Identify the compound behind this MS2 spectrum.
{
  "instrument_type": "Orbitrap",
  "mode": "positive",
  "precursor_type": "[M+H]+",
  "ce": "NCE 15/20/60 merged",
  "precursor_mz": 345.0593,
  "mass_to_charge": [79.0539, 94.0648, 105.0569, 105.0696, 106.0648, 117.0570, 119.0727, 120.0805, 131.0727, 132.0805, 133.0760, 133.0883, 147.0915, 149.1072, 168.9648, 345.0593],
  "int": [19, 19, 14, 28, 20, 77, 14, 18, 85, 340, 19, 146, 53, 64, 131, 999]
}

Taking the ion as [M+H]+, the neutral mass is 345.0593 - 1.0073 = 344.0520 Da.
Allowing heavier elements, C17H17BrN2O fits at -1.2 ppm (RDBE 10).
Top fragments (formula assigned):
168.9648 C7H6Br+, loss of C10H12N2O
149.1072 C9H13N2+, loss of C8H5BrO
147.0915 C9H11N2+, loss of C8H7BrO
133.0883 C9H11N+, loss of C8H7BrNO
132.0805 C9H10N+, loss of C8H8BrNO
131.0727 C9H9N+, loss of C8H9BrNO
117.0570 C8H7N+, loss of C9H11BrNO
Substructures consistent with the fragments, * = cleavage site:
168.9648 *Cc1ccc(Br)cc1
149.1072 *NCc1ccc(C2CC2)nc1
147.0915 *NCc1ccc(C2CC2)nc1
133.0883 *Cc1ccc(C2CC2)nc1
Conclusion: 2-(4-bromophenyl)-N-[(6-cyclopropylpyridin-3-yl)methyl]acetamide, C17H17BrN2O, O=C(Cc1ccc(Br)cc1)NCc1ccc(C2CC2)nc1.
Closely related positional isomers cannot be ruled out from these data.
